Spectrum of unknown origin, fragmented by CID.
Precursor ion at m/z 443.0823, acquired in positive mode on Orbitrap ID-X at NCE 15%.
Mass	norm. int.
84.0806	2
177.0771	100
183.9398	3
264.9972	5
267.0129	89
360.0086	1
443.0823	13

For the [M+H]+ case the neutral comes to 443.0823 - 1.0073 = 442.0750 Da.
Elemental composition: C19H19BrN6O2, -0.6 ppm, RDBE 13.
Consistent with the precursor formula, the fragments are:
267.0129 C11H12BrN2O+, loss of C8H8N4O
264.9972 C11H10BrN2O+, loss of C8H10N4O
177.0771 C8H9N4O+, loss of C11H11BrN2O
Verdict: Cn1cc(-c2cnc(OC3CCN(C(=O)c4cncc(Br)c4)CC3)nc2)cn1 (formula C19H19BrN6O2).
